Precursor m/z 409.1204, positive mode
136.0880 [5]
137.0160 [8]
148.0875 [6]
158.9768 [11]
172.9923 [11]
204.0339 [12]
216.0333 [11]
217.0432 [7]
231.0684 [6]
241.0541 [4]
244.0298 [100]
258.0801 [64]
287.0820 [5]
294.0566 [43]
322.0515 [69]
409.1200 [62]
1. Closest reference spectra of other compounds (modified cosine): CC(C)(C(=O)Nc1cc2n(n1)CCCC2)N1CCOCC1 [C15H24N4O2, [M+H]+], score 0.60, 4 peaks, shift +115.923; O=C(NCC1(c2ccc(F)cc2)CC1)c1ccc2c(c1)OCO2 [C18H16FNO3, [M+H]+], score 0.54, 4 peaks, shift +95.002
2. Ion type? [M+H]+
3. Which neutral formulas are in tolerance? C12H26FN2O8PS (-0.1 ppm), C14H21F5N2O4S (-2.7 ppm), C19H22Cl2N4O2 (+2.8 ppm); 216 CHNOPSFCl formulas within 10 ppm
4. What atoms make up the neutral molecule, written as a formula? C19H22Cl2N4O2
5. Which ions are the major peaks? 322.0515 C15H14Cl2N3O+, 294.0566 C14H14Cl2N3+, 258.0801 C14H13ClN3+, 244.0298 C11H12Cl2NO+, 216.0333 C10H12Cl2N+, 204.0339 C9H12Cl2N+, 158.9768 C7H5Cl2+, 148.0875 C8H10N3+
6. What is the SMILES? Clc1cc(Cl)ccc1C(C(=O)Nc1cc2n(n1)CCCC2)N1CCOCC1
7. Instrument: Bruker timsTOF Pro 2
8. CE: 20/40/60 eV combined
9. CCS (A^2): 200.8
